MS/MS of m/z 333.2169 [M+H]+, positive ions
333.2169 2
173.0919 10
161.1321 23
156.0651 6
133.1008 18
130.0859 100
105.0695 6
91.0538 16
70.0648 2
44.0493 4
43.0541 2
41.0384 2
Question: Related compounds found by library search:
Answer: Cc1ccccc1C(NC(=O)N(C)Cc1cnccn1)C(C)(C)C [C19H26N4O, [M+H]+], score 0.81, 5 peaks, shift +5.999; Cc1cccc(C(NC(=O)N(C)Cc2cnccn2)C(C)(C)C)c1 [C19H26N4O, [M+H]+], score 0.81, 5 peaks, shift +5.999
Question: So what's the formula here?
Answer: C19H28N2O3
Question: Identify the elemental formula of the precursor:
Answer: C19H29N2O3+
Question: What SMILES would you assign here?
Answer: CCC(NC(=O)N1CC2COCC(C1)O2)c1ccc(C(C)C)cc1
Question: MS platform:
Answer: Orbitrap ID-X
Question: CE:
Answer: NCE 20/30/60 merged
